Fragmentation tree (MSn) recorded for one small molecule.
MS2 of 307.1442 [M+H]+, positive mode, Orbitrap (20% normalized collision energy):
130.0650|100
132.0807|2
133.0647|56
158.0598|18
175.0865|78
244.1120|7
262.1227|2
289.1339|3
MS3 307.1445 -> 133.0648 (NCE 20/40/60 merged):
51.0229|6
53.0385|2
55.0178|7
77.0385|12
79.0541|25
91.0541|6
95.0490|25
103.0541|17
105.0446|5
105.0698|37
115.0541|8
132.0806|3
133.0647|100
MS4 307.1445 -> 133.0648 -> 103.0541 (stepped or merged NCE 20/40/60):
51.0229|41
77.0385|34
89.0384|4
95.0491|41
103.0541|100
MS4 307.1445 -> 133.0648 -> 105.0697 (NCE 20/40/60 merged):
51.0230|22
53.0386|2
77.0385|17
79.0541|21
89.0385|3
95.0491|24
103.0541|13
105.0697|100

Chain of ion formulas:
C19H19N2O2+ -(C10H10N2O)-> C9H9O+ -(CH2O)-> C8H7+
C19H19N2O2+ -(C10H10N2O)-> C9H9O+ -(CO)-> C8H9+
{"formula": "C19H18N2O2", "smiles": "O=C(Cc1c[nH]c2ccccc12)NC1c2ccccc2CC1O"}
